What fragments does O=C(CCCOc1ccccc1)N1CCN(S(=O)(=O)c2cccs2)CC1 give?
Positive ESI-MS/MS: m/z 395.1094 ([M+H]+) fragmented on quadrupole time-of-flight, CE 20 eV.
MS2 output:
{"peaks": {"145.066": 3, "163.076": 15, "233.042": 12, "301.068": 100, "395.110": 20}}
Collision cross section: 190.3
